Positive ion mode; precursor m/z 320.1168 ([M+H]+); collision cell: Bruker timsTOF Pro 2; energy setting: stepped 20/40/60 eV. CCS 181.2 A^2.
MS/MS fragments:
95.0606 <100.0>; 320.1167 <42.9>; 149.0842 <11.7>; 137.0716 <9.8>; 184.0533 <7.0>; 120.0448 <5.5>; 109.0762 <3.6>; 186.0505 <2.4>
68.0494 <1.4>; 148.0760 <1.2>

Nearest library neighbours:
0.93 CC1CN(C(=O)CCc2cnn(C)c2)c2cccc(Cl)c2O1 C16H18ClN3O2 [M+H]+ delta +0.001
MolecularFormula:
C16H18ClN3O2
Annotated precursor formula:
C16H19ClN3O2+
Rings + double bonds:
9
Annotation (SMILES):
CC1CN(C(=O)CCc2cnn(C)c2)c2cc(Cl)ccc2O1
Chemical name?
1-(6-chloro-2-methyl-3,4-dihydro-2H-1,4-benzoxazin-4-yl)-3-(1-methyl-1H-pyrazol-4-yl)propan-1-one
